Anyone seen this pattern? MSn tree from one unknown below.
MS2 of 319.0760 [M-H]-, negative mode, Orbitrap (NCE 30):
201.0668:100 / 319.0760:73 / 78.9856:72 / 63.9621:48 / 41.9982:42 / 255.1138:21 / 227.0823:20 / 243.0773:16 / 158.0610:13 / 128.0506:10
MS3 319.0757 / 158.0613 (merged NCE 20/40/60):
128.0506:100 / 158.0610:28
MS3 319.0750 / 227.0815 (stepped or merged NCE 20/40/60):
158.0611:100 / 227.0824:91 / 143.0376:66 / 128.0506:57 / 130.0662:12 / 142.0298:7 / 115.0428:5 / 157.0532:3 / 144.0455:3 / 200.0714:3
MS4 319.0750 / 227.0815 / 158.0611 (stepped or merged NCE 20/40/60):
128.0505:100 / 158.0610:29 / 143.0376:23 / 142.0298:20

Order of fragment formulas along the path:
C15H15N2O4S-, minus C5H7NO3S gives C10H8NO-
C15H15N2O4S-, minus C2H4O2S gives C13H11N2O2-, minus C3H3NO gives C10H8NO-
- Chemical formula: C15H16N2O4S
- Molecular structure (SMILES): COc1ccc2nccc(C(=O)NC3CCS(=O)(=O)C3)c2c1
